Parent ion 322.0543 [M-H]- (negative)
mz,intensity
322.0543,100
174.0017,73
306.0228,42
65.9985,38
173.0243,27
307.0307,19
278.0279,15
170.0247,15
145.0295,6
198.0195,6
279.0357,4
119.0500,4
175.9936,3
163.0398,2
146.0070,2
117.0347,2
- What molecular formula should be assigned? C18H13NO3S
- Identify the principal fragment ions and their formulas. 307.0307 C17H9NO3S-; 306.0228 C17H8NO3S-; 173.0243 C10H5O3-
- What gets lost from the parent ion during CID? CH3 (a methyl radical) to 307.0307
- Predicted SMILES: CCc1cc2c(=O)c(-c3nc4ccccc4s3)coc2cc1O
- Instrument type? Orbitrap ID-X, MSn scans merged into one pseudo-MS2
- Energy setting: stepped or merged NCE 20/40/60
